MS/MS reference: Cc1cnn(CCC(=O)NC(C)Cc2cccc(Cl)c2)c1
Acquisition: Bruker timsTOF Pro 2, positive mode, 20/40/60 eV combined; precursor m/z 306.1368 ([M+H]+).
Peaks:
peak_list = {72.0448: (11, "C3H6NO+"), 83.0606: (75, "C4H7N2+"), 89.0388: (5, "C7H5+"), 125.0156: (100, "C7H6Cl+"), 137.0714: (79, "C7H9N2O+"), 153.0471: (12, "C9H10Cl+"), 170.0737: (5, "C9H13ClN+"), 224.0842: (51, "C12H15ClNO+"), 306.1373: (19, "C16H21ClN3O+")}
